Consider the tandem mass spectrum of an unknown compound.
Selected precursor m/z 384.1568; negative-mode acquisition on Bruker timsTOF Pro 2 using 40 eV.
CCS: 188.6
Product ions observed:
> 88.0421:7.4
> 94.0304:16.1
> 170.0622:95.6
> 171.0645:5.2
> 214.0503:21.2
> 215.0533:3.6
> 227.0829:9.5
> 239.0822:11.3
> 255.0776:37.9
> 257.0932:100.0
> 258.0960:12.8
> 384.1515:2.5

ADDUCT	[M-H]-
NEUTRAL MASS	385.1638
PRECURSOR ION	C20H22N3O5-
FRAGMENTS	257.0932 C14H13N2O3-, 255.0776 C14H11N2O3-, 239.0822 C14H11N2O2-, 227.0829 C13H11N2O2-, 170.0622 C11H8NO-, 94.0304 C5H4NO-, 88.0421 C3H6NO2-
FORMULA	C20H23N3O5
RDBE	11
GROUPS	carboxylic acid, amide, tertiary amine, benzene ring, pyridine, morpholine
SMILES	CN(CC(=O)O)CC1CN(C(=O)c2ccc(Oc3cccnc3)cc2)CCO1
NAME	2-[methyl({4-[4-(pyridin-3-yloxy)benzoyl]morpholin-2-yl}methyl)amino]acetic acid
